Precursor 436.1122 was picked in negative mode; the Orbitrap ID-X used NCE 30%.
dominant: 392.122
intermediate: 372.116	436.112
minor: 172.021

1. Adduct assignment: [M-H]-
2. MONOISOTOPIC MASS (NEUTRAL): 437.1205
3. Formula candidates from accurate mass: C12H22F3N5O7S (+0.6 ppm), C9H22F6N7O2PS (-0.6 ppm), C17H21FN7O2PS (-1.0 ppm), C22H22ClF2NO4 (-2.4 ppm), C14H23ClF3N3O7 (+4.1 ppm); 125 CHNOPSFCl formulas within 5 ppm
4. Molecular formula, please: C22H22ClF2NO4
5. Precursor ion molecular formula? C22H21ClF2NO4-
6. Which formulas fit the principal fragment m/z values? 392.122 C21H21ClF2NO2-; 372.116 C21H20ClFNO2-
7. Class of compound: Benzene and substituted derivatives / Anilides
8. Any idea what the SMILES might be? CC1(C)CCC(C)(C)c2c1cc(C(=O)Nc1cc(F)c(C(=O)O)c(F)c1)c(O)c2Cl
